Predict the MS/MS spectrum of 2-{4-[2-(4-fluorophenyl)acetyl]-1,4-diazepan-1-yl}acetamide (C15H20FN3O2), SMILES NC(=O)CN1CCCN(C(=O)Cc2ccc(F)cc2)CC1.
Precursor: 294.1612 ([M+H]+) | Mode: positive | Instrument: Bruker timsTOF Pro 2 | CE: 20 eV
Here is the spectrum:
mz Int. ion
101.072 3 C4H9N2O+
109.045 2 C7H6F+
113.108 10 C6H13N2+
115.086 2 C5H11N2O+
140.118 6 C7H14N3+
158.129 72 C7H16N3O+
194.098 40 C11H13FNO+
206.098 28 C12H13FNO+
223.125 2 C12H16FN2O+
249.140 70 C14H18FN2O+
251.119 7 C13H16FN2O2+
294.161 100 C15H21FN3O2+
CCS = 164.4
